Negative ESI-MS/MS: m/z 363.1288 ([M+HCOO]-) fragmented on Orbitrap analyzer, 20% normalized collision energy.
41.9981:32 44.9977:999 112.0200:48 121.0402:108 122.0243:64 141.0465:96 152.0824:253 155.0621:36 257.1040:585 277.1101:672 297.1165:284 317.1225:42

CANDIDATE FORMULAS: C13H17F3N4O2 (+0.7 ppm), C11H14N10O2 (+1.5 ppm), C12H24F2O5S (-2.1 ppm), C14H22O8 (-2.7 ppm); 23 CHNOPSFCl formulas within 5 ppm
FORMULA: C13H17F3N4O2
SMILES: C1C(C(N)=O)C(C(F)(F)F)CN1C(=O)C(C)c1cnn(C)c1
NAME: rac-(3R,4R)-1-[2-(1-methyl-1H-pyrazol-4-yl)propanoyl]-4-(trifluoromethyl)pyrrolidine-3-carboxamide
